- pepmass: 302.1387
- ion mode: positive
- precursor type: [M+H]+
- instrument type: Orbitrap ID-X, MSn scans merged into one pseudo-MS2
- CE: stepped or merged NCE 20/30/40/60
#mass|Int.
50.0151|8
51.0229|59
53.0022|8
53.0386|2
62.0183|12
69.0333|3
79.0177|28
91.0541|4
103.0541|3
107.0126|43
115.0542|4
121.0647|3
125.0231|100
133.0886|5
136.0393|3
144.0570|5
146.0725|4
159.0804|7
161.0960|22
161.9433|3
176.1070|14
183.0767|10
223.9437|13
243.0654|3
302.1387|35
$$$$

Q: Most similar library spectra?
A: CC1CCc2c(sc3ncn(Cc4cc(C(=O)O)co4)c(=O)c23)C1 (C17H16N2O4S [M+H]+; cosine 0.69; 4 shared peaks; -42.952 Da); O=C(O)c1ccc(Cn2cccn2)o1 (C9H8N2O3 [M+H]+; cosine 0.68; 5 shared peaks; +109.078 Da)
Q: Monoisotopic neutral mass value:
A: 301.1314
Q: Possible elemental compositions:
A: C17H19NO4 (+0.1 ppm), C15H21F2NOS (+0.8 ppm), C12H22F3NO2S (-3.0 ppm); 16 CHNOPSFCl formulas within 5 ppm
Q: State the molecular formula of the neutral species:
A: C17H19NO4
Q: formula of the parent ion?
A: C17H20NO4+
Q: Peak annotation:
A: 176.1070 C11H14NO+, 161.0960 C11H13O+, 159.0804 C11H11O+, 125.0231 C6H5O3+, 107.0126 C6H3O2+, 79.0177 C5H3O+, 51.0229 C4H3+, 50.0151 C4H2+
Q: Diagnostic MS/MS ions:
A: 91.0541 = benzyl/tropylium
Q: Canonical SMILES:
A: C1CCC(c2cccc(OC)c2)N1Cc1cc(C(=O)O)co1
